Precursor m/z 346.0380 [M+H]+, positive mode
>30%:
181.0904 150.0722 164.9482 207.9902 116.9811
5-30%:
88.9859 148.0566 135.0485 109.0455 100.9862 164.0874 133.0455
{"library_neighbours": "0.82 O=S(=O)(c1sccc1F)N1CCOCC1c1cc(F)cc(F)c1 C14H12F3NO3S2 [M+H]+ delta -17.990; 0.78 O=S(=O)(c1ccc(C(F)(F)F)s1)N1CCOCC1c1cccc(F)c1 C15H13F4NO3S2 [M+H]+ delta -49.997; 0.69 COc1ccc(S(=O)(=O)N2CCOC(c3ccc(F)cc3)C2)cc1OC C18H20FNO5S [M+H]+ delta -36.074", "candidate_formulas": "C14H13F2NO3S2 (+0.7 ppm), C10H17Cl2N3O4S (-2.8 ppm), C10H14Cl2F5NO2 (-4.2 ppm), C18H13Cl2NO2 (-4.7 ppm), C9H15Cl2FN5O2P (-5.0 ppm); 109 CHNOPSFCl formulas within 10 ppm", "formula": "C14H13F2NO3S2", "name": "3-(3-fluorophenyl)-4-[(3-fluorothiophen-2-yl)sulfonyl]morpholine", "smiles": "C1CN(S(=O)(=O)c2sccc2F)C(c2cccc(F)c2)CO1", "instrument": "Bruker timsTOF Pro 2", "collision_energy": "20/40/60 eV combined", "ccs": "167.1"}
